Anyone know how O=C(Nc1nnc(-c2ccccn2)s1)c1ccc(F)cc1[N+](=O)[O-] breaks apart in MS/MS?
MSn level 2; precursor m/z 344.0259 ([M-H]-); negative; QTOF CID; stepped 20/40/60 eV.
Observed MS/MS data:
Tall, > 30 % at m/z 110.017 208.017 344.026.
Medium, 5–30 % at m/z 140.015.
Short, ≤ 5 % at m/z 114.023 134.029.
